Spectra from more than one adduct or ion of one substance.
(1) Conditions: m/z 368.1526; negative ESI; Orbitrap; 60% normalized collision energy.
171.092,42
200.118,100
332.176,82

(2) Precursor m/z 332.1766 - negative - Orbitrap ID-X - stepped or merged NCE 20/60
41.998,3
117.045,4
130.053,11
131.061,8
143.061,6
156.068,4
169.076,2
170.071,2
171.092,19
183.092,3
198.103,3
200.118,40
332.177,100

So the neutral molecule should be 333.1832 from 368.1526 as [M+Cl]-; 333.1839 from 332.1766 as [M-H]-.
1. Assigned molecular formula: C21H23N3O
2. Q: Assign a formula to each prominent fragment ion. from the [M+Cl]- precursor, 332.176 C21H22N3O-; 200.118 C12H14N3-; 171.092 C11H11N2-
3. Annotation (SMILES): Cc1ccc(C(=O)N2CCCC(c3nc4ccccc4[nH]3)C2)cc1C
